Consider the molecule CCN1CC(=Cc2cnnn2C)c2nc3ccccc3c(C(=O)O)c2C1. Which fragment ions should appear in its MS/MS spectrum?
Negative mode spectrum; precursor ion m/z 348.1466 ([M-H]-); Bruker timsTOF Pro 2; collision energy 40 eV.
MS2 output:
strong (>30%): 232.0872 [C15H10N3-] 304.1563 [C18H18N5-]
medium (5-30%): 193.0770 [C13H9N2-] 204.0681 [C14H8N2-] 205.0762 [C14H9N2-] 217.0755 [C15H9N2-] 219.0921 [C15H11N2-] 221.1084 [C15H13N2-] 231.0793 246.1034 [C16H12N3-] 260.1196 274.1092 [C16H12N5-]
weak (<5%): 166.0650 [C12H8N-] 180.0688 [C12H8N2-] 181.0772 [C12H9N2-] 248.1201 275.1169 276.1241 [C16H14N5-]
CCS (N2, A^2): 202.7
